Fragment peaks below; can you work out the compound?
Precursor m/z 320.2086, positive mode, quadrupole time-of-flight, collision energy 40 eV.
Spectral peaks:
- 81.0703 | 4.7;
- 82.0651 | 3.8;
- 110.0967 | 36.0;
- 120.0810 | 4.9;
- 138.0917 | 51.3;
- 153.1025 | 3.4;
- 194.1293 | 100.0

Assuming [M+H]+, subtracting the adduct gives 320.2086 - 1.0073 = 319.2013 Da for the neutral.
Mass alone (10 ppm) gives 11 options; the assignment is C16H25N5O2, error +1.6 ppm, RDBE 7.
Fragment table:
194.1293 C10H16N3O+, loss of C6H10N2O
138.0917 C8H12NO+, loss of C8H14N4O
110.0967 C7H12N+, loss of C9H14N4O2
82.0651 C5H8N+, loss of C11H18N4O2
81.0703 C6H9+, loss of C10H17N5O2
Candidate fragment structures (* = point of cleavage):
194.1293 *C(C)N1CCC(c2nc(C)no2)CC1
110.0967 *C1CCN(C(*)C)CC1
82.0651 *C1CCN(*)CC1
The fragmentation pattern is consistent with Cc1noc(C2CCN(C(C)c3nc(C(C)(C)C)no3)CC2)n1, formula C16H25N5O2.
